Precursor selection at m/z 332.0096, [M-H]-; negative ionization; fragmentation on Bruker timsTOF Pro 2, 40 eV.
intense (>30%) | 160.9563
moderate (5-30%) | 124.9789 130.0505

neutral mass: 333.0171
candidate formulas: C13H13Cl2NO5 (-0.6 ppm), C12H10ClF2N3O2S (+5.5 ppm), C10H12ClF3NO4P (+7.3 ppm), C10H6F3N5O3S (+7.6 ppm), C9H11N5O5S2 (-9.9 ppm); 95 CHNOPSFCl formulas within 10 ppm
formula: C13H13Cl2NO5
smiles: O=C(O)C1CN(C(=O)COc2ccc(Cl)cc2Cl)CCO1
